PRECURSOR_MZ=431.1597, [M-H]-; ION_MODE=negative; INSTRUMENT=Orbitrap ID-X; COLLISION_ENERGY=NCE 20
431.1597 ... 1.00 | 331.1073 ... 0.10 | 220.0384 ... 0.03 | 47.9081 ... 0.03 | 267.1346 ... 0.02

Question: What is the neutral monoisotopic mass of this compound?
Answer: 432.1672
Question: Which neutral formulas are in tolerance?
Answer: C10H22F6N8O4 (+0.4 ppm), C20H24F4N2O4 (-0.6 ppm), C15H25ClF4N6O2 (+1.4 ppm), C29H24N2S (+2.2 ppm), C15H22F2N8O5 (-2.7 ppm); 95 CHNOPSFCl formulas within 5 ppm
Question: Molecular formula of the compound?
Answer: C20H24F4N2O4
Question: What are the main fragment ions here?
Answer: 331.1073 C15H15F4N2O2-
Question: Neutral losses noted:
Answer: C5H8O2 (a Boc group, as isobutene + CO2) to 331.1073
Question: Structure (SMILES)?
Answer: CC(C)(C)OC(=O)N1CCC(C(=O)NCC(=O)c2ccc(F)c(C(F)(F)F)c2)CC1
